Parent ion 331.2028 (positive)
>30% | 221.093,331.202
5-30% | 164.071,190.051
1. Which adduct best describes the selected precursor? [M+H]+
2. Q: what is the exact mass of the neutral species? 330.1943
3. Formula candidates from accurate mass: C19H26N2O3 (+3.6 ppm), C17H23FN6 (-3.9 ppm), C9H24F2N8O3 (+4.8 ppm), C14H24F2N6O (-7.4 ppm), C16H28ClFN4 (-9.5 ppm); 26 CHNOPSFCl formulas within 10 ppm
4. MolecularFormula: C19H26N2O3
5. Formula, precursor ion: C19H27N2O3+
6. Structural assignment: CN(C(=O)c1ccc(N2CCOC2=O)cc1)C1CCCCCCC1
7. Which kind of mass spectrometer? Bruker timsTOF Pro 2
8. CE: 20 eV
9. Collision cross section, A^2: 182.0
